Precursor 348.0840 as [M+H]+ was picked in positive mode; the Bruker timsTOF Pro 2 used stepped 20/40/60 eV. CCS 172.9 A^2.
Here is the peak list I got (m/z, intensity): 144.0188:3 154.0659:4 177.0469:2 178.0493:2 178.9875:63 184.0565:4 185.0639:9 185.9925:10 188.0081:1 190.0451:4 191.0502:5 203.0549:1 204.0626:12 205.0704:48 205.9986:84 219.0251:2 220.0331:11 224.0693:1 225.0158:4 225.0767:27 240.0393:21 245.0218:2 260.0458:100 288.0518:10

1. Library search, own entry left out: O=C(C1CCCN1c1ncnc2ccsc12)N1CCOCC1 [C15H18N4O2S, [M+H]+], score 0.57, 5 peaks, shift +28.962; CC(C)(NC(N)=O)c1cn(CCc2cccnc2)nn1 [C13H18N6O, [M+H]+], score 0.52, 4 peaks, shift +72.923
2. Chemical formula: C13H13ClF3N5O
3. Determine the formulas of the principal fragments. 288.0518 C12H10ClF3N3+, 225.0767 C12H9N4O+, 178.9875 C7H3ClF3+
4. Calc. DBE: 8
5. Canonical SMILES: CC(C)(NC(N)=O)c1cn(-c2ccc(Cl)cc2C(F)(F)F)nn1
